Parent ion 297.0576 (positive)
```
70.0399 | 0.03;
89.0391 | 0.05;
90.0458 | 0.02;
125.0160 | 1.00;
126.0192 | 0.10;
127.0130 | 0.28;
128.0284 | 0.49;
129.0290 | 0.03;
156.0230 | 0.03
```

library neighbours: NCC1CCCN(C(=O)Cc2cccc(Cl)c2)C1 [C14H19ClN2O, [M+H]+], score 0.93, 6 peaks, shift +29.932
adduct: [M+H]+
formula: C12H13ClN4OS
rdbe: 8
smiles: CC(Sc1nnc[nH]1)C(=O)NCc1ccc(Cl)cc1
name: N-[(4-chlorophenyl)methyl]-2-(4H-1,2,4-triazol-3-ylsulfanyl)propanamide
instrument: Bruker timsTOF Pro 2
collision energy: 40 eV
ccs: 172.0
